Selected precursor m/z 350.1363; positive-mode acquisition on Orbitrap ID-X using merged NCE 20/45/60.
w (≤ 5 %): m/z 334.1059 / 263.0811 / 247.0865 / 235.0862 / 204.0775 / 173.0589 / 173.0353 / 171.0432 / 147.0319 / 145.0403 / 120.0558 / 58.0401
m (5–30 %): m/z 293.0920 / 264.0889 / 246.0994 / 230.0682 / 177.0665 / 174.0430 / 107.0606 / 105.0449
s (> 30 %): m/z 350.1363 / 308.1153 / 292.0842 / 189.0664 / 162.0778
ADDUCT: [M+H]+
FORMULA: C17H15N7O2
FRAGMENTS: 334.1059 C16H12N7O2+; 189.0664 C10H9N2O2+; 177.0665 C9H9N2O2+; 174.0430 C9H6N2O2+; 162.0778 C7H8N5+
SMILES: COc1cc2ncnc(-n3nc(-c4ccccn4)nc3N)c2cc1OC
